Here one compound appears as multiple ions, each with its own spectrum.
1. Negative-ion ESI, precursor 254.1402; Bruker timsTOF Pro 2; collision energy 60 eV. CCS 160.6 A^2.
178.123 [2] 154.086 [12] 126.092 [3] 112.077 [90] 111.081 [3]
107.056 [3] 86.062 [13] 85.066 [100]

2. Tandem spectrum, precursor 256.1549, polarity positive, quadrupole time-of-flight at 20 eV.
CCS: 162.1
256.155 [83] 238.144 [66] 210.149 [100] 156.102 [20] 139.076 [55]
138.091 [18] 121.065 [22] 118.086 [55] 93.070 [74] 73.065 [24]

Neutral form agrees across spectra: 255.1475 from 254.1402 as [M-H]-, 255.1476 from 256.1549 as [M+H]+.
Q: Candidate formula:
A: C13H21NO4
Q: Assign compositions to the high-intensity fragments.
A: from the [M-H]- precursor, 154.086 C8H12NO2-, 126.092 C7H12NO-, 112.077 C6H10NO-, 86.062 C4H8NO-, 85.066 C5H9O-
Q: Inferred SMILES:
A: CC(C)(CO)C(=O)NC1CC2CC(C(=O)O)CC21
